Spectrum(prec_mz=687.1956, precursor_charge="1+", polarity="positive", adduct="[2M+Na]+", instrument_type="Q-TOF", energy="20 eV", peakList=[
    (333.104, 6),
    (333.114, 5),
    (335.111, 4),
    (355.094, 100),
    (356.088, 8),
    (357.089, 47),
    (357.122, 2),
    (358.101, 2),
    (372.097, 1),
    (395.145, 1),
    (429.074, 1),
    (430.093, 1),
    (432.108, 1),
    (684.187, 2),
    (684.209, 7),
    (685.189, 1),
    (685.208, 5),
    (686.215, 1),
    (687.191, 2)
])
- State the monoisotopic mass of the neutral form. 332.1040
- Anyone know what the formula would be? C16H17ClN4O2
